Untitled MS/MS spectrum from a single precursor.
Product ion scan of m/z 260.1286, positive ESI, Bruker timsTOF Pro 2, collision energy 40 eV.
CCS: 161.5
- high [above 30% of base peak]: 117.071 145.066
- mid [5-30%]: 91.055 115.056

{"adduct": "[M+H]+", "formula": "C15H17NO3", "groups": "carboxylic acid, amide, benzene ring, pyrrolidine", "smiles": "O=C(O)C1CCN(C(=O)c2ccc3c(c2)CCC3)C1"}
